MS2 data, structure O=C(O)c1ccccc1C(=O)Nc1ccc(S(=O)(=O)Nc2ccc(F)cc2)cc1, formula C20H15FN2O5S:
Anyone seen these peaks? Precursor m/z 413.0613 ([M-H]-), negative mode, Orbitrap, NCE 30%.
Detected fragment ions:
strong (>30%): 265.0440 172.9943 369.0703
medium (5-30%): 195.0680 155.0037 211.0628 79.9567 122.0241
